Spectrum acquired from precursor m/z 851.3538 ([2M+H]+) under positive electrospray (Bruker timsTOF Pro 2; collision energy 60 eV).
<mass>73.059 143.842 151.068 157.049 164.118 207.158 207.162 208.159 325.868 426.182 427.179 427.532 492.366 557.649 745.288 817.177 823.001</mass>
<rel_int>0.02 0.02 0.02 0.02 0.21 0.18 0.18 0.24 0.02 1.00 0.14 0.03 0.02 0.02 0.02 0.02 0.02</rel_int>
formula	C21H24ClN7O
precursor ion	C42H49Cl2N14O2+
smiles	CC1c2nnc(C3CCCC3)n2CCN1C(=O)Nc1cnn(-c2ccccc2Cl)c1
